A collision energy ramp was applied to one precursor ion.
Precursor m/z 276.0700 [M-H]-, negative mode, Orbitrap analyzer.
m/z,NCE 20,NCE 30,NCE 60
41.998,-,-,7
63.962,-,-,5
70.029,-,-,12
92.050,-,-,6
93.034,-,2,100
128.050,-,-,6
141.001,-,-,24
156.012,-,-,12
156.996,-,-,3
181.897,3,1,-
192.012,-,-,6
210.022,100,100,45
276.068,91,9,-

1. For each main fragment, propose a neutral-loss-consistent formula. 156.012 C6H6NO2S-, 141.001 C6H5O2S-, 93.034 C6H5O-, 70.029 C3H4NO-
2. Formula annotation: C14H15NO3S
3. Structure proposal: O=C(NS(=O)(=O)c1ccccc1)C1CC2C=CC1C2
